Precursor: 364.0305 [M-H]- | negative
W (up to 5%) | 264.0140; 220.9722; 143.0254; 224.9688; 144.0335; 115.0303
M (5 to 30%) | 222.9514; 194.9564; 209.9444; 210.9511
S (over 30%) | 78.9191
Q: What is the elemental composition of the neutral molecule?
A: C15H16BrN3O3
Q: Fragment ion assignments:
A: 222.9514 C8H4BrN2O-, 210.9511 C7H4BrN2O-, 209.9444 C7H3BrN2O-, 194.9564 C7H4BrN2-, 78.9191 Br-
Q: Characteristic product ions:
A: 78.9191 = bromide
Q: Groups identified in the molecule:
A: amide; lactam; benzene ring; pyrrolidine; aryl bromide
Q: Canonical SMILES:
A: CC(=O)N1CCC(C(=O)N2CC(=O)Nc3ccc(Br)cc32)C1
Q: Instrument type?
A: Bruker timsTOF Pro 2
Q: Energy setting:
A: 60 eV
Q: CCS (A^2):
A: 177.4
